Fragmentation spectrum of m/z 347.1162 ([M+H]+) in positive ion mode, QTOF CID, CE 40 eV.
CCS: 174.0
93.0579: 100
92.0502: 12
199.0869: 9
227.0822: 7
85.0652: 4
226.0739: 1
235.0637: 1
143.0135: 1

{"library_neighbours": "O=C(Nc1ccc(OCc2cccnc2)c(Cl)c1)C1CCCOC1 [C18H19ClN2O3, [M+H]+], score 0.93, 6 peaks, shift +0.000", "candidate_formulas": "C18H19ClN2O3 (+1.5 ppm), C10H17F3N4O6 (-3.2 ppm), C15H26Cl2F2S (-3.2 ppm), C11H13F3N8O2 (-7.0 ppm); 89 CHNOPSFCl formulas within 10 ppm", "formula": "C18H19ClN2O3", "fragments": "199.0869 C12H11N2O+, 93.0579 C6H7N+, 92.0502 C6H6N+", "rdbe": "10", "smiles": "CC1CCOC1C(=O)Nc1ccc(OCc2cccnc2)c(Cl)c1", "name": "N-{3-chloro-4-[(pyridin-3-yl)methoxy]phenyl}-3-methyloxolane-2-carboxamide"}
